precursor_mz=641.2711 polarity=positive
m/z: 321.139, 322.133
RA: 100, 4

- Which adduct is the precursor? [2M+H]+
- Suggest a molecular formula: C15H20N4O2S
- formula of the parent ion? C30H41N8O4S2+
- MS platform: Bruker timsTOF Pro 2
- Which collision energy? 40 eV
- Collision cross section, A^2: 297.2
